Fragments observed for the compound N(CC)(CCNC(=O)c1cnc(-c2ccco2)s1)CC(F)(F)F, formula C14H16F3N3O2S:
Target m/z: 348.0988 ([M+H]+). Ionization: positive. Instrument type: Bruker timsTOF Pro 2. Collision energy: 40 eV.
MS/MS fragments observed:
221.0386 796
177.9968 999
150.0013 539
Ion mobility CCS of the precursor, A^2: 174.9
